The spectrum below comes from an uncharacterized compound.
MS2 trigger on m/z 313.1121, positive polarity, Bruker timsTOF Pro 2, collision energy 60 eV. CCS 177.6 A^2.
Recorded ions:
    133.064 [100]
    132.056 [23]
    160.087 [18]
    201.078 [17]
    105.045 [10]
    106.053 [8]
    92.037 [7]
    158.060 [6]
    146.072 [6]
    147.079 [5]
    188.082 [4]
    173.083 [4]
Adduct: [M+H]+
Precursor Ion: C16H17N4OS+
Formula: C16H16N4OS
Rdbe: 11
Groups: amide, pyridine, thiophene, imidazole
Smiles: Cn1cnc2cc(C(=O)N(Cc3cccs3)C3CC3)cnc21
